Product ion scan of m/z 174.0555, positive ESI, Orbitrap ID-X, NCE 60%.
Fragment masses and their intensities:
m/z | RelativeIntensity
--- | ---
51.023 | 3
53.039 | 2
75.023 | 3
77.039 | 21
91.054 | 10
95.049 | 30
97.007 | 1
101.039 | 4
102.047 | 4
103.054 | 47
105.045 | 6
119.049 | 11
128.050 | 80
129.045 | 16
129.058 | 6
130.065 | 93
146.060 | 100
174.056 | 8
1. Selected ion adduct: [M+H]+
2. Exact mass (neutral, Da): 173.0477
3. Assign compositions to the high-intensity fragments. 146.060 C9H8NO+, 130.065 C9H8N+, 129.058 C9H7N+, 128.050 C9H6N+, 77.039 C6H5+
4. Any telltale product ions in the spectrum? 77.039 = phenyl
5. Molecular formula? C10H7NO2
6. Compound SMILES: O=C(O)c1cnc2ccccc2c1
7. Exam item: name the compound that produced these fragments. Quinoline-3-carboxylic acid
